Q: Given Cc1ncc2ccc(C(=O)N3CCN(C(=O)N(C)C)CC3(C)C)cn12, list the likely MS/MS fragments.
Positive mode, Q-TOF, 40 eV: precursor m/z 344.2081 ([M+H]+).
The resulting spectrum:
| m/z | rel. int. | ion |
|---|---|---|
| 139.088 | 19 | C7H11N2O+ |
| 159.056 | 31 | C9H7N2O+ |
| 161.072 | 29 | C9H9N2O+ |
| 169.134 | 34 | C9H17N2O+ |
| 202.099 | 21 | C11H12N3O+ |
| 245.104 | 21 | C12H13N4O2+ |
| 299.151 | 19 | C16H19N4O2+ |
| 344.209 | 100 | C18H26N5O2+ |
Collision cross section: 181.9
